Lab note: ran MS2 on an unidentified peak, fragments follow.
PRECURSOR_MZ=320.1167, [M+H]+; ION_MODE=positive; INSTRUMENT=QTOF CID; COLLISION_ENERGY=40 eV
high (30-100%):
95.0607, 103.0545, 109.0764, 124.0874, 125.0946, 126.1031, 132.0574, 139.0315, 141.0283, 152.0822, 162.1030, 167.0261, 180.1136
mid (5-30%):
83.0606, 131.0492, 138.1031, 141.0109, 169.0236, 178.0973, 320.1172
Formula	C16H18ClN3O2
Name	6-chloro-N-(3-ethyl-1-methyl-1H-pyrazol-4-yl)-3,4-dihydro-2H-1-benzopyran-3-carboxamide
Smiles	CCc1nn(C)cc1NC(=O)C1COc2ccc(Cl)cc2C1
